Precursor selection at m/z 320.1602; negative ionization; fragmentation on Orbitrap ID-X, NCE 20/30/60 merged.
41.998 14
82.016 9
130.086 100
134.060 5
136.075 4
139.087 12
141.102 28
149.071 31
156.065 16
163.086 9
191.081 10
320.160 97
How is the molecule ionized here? [M-H]-. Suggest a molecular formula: C16H23N3O4. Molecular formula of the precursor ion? C16H22N3O4-. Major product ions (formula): 191.081 C10H11N2O2-; 163.086 C9H11N2O-; 156.065 C7H10NO3-; 149.071 C8H9N2O-; 136.075 C8H10NO-; 134.060 C8H8NO-; 130.086 C6H12NO2-; 41.998 CNO-. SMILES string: CCC(C)C(NC(=O)Cn1nc2c(cc1=O)CCCC2)C(=O)O.
